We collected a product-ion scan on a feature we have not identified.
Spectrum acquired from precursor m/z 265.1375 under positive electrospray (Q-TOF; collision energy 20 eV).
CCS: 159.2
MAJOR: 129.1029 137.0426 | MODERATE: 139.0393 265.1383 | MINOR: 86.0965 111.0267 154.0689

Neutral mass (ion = [M+H]+): 265.1375 - 1.0073 = 264.1302 Da.
16 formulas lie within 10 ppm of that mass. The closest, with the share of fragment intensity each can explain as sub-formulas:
C11H21FN2O2S -2.1 ppm, 28%
C14H20N2OS +2.2 ppm, 95%
C7H17FN8S +8.1 ppm, 72%
C14H20N2OS is favoured by the fragmentation data (+2.2 ppm; RDBE 6).
MS2 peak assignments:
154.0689 C8H12NS+, loss of C6H9NO
137.0426 C8H9S+, loss of C6H12N2O
129.1029 C6H13N2O+, loss of C8H8S
Interpreted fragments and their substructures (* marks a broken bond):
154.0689 *NC1CCCc2sccc21
137.0426 *C1CCCc2sccc21
129.1029 *NC(=O)NC1(C)CCC1
Match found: C14H20N2OS / s1ccc2c1CCCC2NC(=O)NC1(C)CCC1
